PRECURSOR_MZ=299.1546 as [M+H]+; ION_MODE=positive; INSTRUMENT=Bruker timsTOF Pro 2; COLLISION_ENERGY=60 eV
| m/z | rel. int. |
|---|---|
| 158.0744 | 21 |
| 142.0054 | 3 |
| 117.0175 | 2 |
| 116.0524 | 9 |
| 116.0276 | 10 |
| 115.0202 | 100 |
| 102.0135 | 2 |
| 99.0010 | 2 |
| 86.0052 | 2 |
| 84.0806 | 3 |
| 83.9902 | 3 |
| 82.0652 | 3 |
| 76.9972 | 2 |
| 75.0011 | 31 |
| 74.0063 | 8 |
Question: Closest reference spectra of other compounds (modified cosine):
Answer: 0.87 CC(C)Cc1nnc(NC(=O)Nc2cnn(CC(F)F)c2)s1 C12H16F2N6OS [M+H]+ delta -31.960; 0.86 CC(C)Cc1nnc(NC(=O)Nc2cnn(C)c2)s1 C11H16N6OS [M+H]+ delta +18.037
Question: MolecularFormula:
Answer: C13H22N4O2S
Question: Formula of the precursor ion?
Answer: C13H23N4O2S+
Question: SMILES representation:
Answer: CC(C)Cc1nnc(NC(=O)NC2(C)CCOCC2)s1
